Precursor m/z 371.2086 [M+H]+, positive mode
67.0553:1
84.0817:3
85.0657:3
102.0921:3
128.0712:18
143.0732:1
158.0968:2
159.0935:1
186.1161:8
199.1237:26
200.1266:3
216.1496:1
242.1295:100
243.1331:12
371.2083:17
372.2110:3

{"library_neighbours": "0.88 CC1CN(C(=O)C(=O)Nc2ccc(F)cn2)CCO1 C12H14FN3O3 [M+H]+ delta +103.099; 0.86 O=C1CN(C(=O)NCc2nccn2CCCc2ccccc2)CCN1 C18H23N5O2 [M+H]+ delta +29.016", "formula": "C20H26N4O3", "fragments": "242.1295 C14H16N3O+, 199.1237 C13H15N2+, 128.0712 C6H10NO2+", "smiles": "O=C(C(=O)NCCc1ccc(-n2nc(C)cc2C)cc1)N1CCC(CO)C1", "name": "N-{2-[4-(3,5-dimethyl-1H-pyrazol-1-yl)phenyl]ethyl}-2-[3-(hydroxymethyl)pyrrolidin-1-yl]-2-oxoacetamide", "instrument": "Bruker timsTOF Pro 2", "collision_energy": "40 eV", "ccs": "181.8"}
